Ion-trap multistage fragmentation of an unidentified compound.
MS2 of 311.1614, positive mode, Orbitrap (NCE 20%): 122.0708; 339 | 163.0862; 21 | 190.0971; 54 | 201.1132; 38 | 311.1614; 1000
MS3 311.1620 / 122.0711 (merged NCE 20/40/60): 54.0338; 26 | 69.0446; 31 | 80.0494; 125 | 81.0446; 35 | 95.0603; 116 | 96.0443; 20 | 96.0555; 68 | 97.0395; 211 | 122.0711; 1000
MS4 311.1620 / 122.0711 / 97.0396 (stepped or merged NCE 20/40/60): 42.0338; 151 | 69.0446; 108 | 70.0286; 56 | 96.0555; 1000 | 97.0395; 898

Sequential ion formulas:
C16H19N6O+, minus C10H11N3O gives C6H8N3+
1. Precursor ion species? [M+H]+
2. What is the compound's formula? C16H18N6O
3. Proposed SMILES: O=C(c1cc2c(nn1)CCC2)N1CCN(c2ncccn2)CC1
